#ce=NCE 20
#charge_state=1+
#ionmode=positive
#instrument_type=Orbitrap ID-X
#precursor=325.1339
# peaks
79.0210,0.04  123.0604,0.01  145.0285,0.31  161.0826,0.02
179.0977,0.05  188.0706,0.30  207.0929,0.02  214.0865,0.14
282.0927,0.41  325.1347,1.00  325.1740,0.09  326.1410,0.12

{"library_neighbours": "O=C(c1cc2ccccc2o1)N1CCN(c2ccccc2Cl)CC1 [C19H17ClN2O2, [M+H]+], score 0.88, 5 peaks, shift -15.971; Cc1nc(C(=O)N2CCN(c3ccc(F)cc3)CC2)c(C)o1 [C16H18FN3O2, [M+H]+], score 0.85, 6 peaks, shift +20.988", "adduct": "[M]+", "neutral_mass": "325.1339", "candidate_formulas": "C17H16FN5O (+1.7 ppm), C15H21FN3O2P (-3.4 ppm), C9H20FN7O3S (+3.7 ppm), C13H24FNO5S (-4.5 ppm); 18 CHNOPSFCl formulas within 5 ppm", "formula": "C17H16FN5O", "smiles": "O=C(NCCc1ccc(F)cc1)c1ccc2nnc(C3CC3)n2n1"}
